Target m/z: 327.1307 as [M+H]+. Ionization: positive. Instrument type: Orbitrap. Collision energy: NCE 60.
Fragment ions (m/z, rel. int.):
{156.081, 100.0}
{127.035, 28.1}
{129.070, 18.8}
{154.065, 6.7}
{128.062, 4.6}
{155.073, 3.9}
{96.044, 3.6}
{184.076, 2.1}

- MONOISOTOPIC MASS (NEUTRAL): 326.1231
- Precursor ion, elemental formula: C19H17F2N2O+
- Main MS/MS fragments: 156.081 C11H10N+, 154.065 C11H8N+, 127.035 C7H5F2+
- Give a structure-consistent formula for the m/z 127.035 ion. C7H5F2+
- Neutral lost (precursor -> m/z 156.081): C8H7F2NO
- Best-fit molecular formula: C19H16F2N2O
- What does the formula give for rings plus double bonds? 12
- Moieties: amide; benzene ring; aryl fluoride
- What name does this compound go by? N-[(2,5-DIFLUOROPHENYL)METHYL]-2-(1-PHENYL-1H-PYRROL-2-YL)ACETAMIDE
- Write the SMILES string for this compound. O=C(Cc1cccn1-c1ccccc1)NCc1cc(F)ccc1F
